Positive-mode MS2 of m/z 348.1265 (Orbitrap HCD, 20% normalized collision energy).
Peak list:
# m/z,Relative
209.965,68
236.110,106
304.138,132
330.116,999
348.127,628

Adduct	[M+H]+
Neutral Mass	347.1191
Formula	C18H21NO4S
Fragments	330.116 C18H20NO3S+, 304.138 C17H22NO2S+, 236.110 C13H18NOS+
Neutral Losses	H2O (water) to 330.116, CO2 (carbon dioxide) to 304.138
Smiles	CC(C)(C)C1CCc2c(sc(NC(=O)c3ccco3)c2C(=O)O)C1
Name	CaCCinh-A01
